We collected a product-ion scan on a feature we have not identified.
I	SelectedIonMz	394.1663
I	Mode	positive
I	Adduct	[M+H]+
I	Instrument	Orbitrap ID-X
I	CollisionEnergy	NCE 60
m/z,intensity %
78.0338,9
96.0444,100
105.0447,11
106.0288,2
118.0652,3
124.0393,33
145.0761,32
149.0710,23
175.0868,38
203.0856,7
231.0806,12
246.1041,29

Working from [M+H]+: M = 394.1663 - 1.0073 = 393.1590 Da.
formula_candidates=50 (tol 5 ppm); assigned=C21H20FN5O2; error=-2.7 ppm; rdbe=14
Annotated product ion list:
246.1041 C13H13FN3O+, loss of C8H8N2O
175.0868 C10H11N2O+, loss of C11H10FN3O
149.0710 C8H9N2O+, loss of C13H12FN3O
145.0761 C9H9N2+, loss of C12H12FN3O2
105.0447 C6H5N2+, loss of C15H16FN3O2
96.0444 C5H6NO+, loss of C16H15FN4O
78.0338 C5H4N+, loss of C16H17FN4O2
Assign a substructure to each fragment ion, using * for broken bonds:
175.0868 *CCN(CC*)C(=O)c1ccccn1
78.0338 *c1ccccn1
Everything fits COc1ccc(-c2ncnc(N3CCN(C(=O)c4ccccn4)CC3)c2F)cc1, a C21H20FN5O2 molecule.
